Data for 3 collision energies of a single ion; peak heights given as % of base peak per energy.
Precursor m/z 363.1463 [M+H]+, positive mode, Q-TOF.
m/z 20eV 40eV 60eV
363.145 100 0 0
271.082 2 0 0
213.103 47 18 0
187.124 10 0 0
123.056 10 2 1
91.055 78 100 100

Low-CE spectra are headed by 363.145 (C20H19N4O3+); high-CE spectra are headed by 91.055 (C7H7+).
Fragments: 213.103 C13H13N2O+, 187.124 C12H15N2+, 123.056 C6H7N2O+, 91.055 C7H7+
Formula: C20H18N4O3
Smiles: CCc1c(C(=O)Nc2ccc3oc(=O)[nH]c3c2)cnn1Cc1ccccc1
